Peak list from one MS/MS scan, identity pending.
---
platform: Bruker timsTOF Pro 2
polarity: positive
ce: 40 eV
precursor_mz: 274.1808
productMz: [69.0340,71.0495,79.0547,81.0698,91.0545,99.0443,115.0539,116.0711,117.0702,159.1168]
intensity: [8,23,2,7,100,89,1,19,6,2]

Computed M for [M+H]+: 274.1808 - 1.0073 = 273.1735
Note: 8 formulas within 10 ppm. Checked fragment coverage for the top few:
C14H24FNO3 -1.8 ppm, 57%
C17H23NO2 +2.4 ppm, 100%
C10H20FN7O +8.0 ppm, 97%
C14H27NO2S -10.0 ppm, 57%
Fragment-based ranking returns C17H23NO2; error = +2.4 ppm, RDBE = 7.
Explained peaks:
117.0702 C9H9+, loss of C8H15NO2
116.0711 C5H10NO2+, loss of C12H14
99.0443 C5H7O2+, loss of C12H17N
91.0545 C7H7+, loss of C10H17NO2; benzyl/tropylium
81.0698 C6H9+, loss of C11H15NO2
71.0495 C4H7O+, loss of C13H17NO
69.0340 C4H5O+, loss of C13H19NO
Candidate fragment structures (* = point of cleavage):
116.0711 *NC(=O)C1CCOC1
99.0443 *C(=O)C1CCOC1
91.0545 *Cc1ccccc1
81.0698 *CC1(*)CCCC1
Structure: O=C(NC1(Cc2ccccc2)CCCC1)C1CCOC1 (C17H23NO2).
